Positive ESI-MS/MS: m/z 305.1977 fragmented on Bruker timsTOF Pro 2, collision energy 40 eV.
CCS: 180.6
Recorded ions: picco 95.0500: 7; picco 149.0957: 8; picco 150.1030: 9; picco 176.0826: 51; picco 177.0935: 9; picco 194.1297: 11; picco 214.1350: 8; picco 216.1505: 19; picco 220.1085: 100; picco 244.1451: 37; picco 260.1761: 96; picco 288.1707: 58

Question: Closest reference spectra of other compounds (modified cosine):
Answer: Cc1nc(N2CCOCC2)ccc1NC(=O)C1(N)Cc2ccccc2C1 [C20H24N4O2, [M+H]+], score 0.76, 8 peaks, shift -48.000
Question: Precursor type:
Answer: [M+H]+
Question: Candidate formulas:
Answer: C16H24N4O2 (+1.6 ppm), C15H29ClN2O2 (-4.4 ppm), C14H23F3N4 (+9.7 ppm); 12 CHNOPSFCl formulas within 10 ppm
Question: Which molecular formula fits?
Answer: C16H24N4O2
Question: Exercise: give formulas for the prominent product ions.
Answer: 288.1707 C16H22N3O2+; 260.1761 C15H22N3O+; 220.1085 C11H14N3O2+
Question: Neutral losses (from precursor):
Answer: H3N (ammonia) to 288.1707, CH3NO (formamide (or NH3 + CO)) to 260.1761
Question: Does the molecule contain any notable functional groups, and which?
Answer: amide; primary amine; pyridine; morpholine
Question: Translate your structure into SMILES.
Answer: Cc1nc(N2CCOCC2)ccc1NC(=O)C1(N)CCCC1
Question: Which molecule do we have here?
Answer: 1-amino-N-[2-methyl-6-(morpholin-4-yl)pyridin-3-yl]cyclopentane-1-carboxamide
